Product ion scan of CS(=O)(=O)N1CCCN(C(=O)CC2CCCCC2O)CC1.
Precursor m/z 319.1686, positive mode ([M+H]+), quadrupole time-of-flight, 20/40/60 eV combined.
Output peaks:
301.159 100
179.085 76
95.086 27
319.169 16
101.108 15
81.071 12
99.092 9
79.055 5
123.081 5
67.055 3
93.071 3
77.039 2
CCS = 167.7
